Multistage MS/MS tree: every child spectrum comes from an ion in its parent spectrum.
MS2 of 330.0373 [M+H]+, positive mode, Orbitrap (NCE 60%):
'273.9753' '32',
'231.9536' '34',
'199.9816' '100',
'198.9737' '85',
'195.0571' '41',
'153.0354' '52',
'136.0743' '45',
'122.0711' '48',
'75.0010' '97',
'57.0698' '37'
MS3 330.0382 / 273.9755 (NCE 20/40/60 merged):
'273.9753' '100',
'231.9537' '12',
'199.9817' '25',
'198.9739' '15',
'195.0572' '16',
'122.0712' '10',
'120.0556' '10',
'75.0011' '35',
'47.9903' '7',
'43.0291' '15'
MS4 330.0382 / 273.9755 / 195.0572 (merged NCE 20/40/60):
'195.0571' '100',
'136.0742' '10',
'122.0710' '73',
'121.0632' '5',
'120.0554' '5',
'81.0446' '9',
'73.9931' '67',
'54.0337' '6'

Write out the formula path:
C11H17BrN5S+, minus C4H8 gives C7H9BrN5S+, minus Br gives C7H9N5S+
{"formula": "C11H16BrN5S", "smiles": "Cc1c(Br)c(-c2nnc(NCC(C)C)s2)nn1C"}
